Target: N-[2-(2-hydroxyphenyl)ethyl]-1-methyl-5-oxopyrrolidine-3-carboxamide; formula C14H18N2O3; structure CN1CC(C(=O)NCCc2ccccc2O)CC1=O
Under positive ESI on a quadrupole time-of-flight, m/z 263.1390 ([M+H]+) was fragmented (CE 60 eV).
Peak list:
77.039;100 <C6H5+>,103.055;71 <C8H7+>,91.055;33 <C7H7+>,121.065;24 <C8H9O+>,93.070;16 <C7H9+>,98.061;15 <C5H8NO+>,102.047;4 <C8H6+>,78.047;2 <C6H6+>
